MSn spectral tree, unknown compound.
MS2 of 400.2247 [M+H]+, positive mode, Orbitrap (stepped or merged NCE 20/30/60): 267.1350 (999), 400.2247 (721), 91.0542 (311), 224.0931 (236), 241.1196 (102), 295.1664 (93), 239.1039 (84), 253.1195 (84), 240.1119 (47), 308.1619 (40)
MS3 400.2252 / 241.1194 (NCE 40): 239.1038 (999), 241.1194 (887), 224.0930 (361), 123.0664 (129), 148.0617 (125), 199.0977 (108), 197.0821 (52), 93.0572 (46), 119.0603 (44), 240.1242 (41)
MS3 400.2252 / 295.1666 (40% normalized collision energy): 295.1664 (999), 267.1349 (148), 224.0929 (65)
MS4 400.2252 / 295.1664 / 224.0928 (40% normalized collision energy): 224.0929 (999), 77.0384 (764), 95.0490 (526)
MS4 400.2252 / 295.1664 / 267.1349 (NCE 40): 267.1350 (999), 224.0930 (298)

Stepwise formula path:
C23H26N7+, minus C11H13N gives C12H13N6+
C23H26N7+, minus C7H7N gives C16H19N6+, minus C4H9N gives C12H10N5+
C23H26N7+, minus C7H7N gives C16H19N6+, minus C2H4 gives C14H15N6+
1. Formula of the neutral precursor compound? C23H25N7
2. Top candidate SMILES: Cn1ncc2c(Nc3ccccc3)nc(N3CCN(Cc4ccccc4)CC3)nc21
